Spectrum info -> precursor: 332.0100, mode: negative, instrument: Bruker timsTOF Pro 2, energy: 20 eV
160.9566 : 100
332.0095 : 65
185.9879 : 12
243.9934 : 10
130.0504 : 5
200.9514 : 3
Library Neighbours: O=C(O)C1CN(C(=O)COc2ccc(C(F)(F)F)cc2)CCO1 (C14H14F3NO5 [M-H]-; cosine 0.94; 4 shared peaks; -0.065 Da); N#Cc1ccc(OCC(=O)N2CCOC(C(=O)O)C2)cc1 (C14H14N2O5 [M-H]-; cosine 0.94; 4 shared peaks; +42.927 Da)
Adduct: [M-H]-
Formula: C13H13Cl2NO5
Groups: carboxylic acid; amide; benzene ring; morpholine; aryl chloride
Smiles: O=C(O)C1CN(C(=O)COc2ccc(Cl)c(Cl)c2)CCO1
Name: 4-[2-(3,4-dichlorophenoxy)acetyl]morpholine-2-carboxylic acid
